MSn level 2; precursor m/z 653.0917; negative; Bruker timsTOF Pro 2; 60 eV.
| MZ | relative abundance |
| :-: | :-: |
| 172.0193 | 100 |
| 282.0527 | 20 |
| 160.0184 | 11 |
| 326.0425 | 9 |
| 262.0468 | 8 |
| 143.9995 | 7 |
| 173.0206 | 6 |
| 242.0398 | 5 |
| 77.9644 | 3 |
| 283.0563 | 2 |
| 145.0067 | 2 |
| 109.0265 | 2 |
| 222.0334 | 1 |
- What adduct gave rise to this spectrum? [2M-H]-
- Formula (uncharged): C10H12F3N3O4S
- Which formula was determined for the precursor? C20H23F6N6O8S2-
- Write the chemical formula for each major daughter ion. 262.0468 C9H10F2N3O2S-, 160.0184 C4H6N3O2S-
- Present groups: carboxylic acid, sulfonamide, pyrrolidine, pyrazole, trifluoromethyl
- Inferred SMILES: O=C(O)C1CN(S(=O)(=O)c2cn[nH]c2C)CC1C(F)(F)F
